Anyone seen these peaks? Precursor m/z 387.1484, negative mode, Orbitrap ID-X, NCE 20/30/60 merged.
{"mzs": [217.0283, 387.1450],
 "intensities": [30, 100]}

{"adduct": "[M-H]-", "formula": "C21H25ClN2O3", "smiles": "O=C(O)CCCN1CCC(OC(c2ccc(Cl)cc2)c2ccccn2)CC1", "name": "Bepotastine"}
